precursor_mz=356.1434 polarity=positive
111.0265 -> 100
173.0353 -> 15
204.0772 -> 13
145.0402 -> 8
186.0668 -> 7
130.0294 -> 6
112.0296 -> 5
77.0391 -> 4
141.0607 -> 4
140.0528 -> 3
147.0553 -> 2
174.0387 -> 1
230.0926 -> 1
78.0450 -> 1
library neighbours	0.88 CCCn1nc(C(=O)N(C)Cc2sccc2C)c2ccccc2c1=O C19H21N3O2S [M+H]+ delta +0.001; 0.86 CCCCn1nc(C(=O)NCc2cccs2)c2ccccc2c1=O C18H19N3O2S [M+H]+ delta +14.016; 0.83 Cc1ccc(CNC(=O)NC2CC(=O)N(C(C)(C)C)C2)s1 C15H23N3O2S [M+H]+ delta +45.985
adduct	[M+H]+
formula	C19H21N3O2S
fragments	204.0772 C10H10N3O2+; 186.0668 C10H8N3O+; 173.0353 C9H5N2O2+; 145.0402 C8H5N2O+; 141.0607 C7H11NS+; 130.0294 C8H4NO+; 111.0265 C6H7S+; 77.0391 C6H5+
smiles	CC(c1cccs1)N(C)C(=O)c1nn(C(C)C)c(=O)c2ccccc12
name	N-methyl-4-oxo-3-(propan-2-yl)-N-[1-(thiophen-2-yl)ethyl]-3,4-dihydrophthalazine-1-carboxamide
instrument	Bruker timsTOF Pro 2
collision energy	40 eV
ccs	180.6
